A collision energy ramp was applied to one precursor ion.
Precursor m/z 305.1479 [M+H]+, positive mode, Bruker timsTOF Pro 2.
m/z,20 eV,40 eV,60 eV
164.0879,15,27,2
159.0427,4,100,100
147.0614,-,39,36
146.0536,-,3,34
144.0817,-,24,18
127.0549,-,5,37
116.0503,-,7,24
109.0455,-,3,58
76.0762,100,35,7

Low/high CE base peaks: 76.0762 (C3H10NO+) / 159.0427 (C8H6F3+).
Q: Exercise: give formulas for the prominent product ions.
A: 159.0427 C8H6F3+, 76.0762 C3H10NO+
Q: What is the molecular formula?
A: C14H19F3N2O2
Q: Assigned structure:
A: CC(CO)NC(=O)NC(C)Cc1ccccc1C(F)(F)F
